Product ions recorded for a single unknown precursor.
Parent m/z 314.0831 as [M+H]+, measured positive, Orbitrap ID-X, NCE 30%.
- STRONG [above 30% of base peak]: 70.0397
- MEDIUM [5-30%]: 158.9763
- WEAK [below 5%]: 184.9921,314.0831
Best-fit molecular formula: C14H17Cl2N3O
What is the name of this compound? Hexaconazole
Structure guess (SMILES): CCCCC(O)(Cn1cncn1)c1ccc(Cl)cc1Cl
